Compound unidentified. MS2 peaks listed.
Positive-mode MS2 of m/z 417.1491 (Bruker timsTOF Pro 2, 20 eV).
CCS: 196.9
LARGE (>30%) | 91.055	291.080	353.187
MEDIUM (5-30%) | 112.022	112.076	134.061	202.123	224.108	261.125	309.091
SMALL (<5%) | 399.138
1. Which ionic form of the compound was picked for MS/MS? [M+H]+
2. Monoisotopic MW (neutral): 416.1406
3. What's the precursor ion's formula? C21H25N2O5S+
4. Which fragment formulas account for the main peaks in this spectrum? 309.091 C14H17N2O4S+, 291.080 C14H15N2O3S+, 261.125 C14H17N2O3+, 202.123 C13H16NO+, 134.061 C8H8NO+, 112.076 C6H10NO+, 112.022 C5H6NS+, 91.055 C7H7+
5. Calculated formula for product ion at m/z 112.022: C5H6NS+
6. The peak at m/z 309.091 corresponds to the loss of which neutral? C7H8O
7. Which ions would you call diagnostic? 91.055 = benzyl/tropylium
8. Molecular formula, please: C21H24N2O5S
9. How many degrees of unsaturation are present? 11
10. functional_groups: carboxylic acid; amide; sulfonamide; benzene ring; piperidine
11. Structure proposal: Cc1cc(NC(=O)C2CCN(S(=O)(=O)Cc3ccccc3)CC2)ccc1C(=O)O
